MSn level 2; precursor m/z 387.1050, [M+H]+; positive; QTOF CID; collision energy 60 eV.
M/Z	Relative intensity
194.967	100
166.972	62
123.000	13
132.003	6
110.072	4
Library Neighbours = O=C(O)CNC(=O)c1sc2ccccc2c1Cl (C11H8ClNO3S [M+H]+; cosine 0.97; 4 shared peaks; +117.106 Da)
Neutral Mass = 386.0968
Formula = C19H19ClN4OS
Smiles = n1cccc(N(C)C2CCN(C(=O)c3sc4ccccc4c3Cl)CC2)n1
Name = N-[1-(3-chloro-1-benzothiophene-2-carbonyl)piperidin-4-yl]-N-methylpyridazin-3-amine
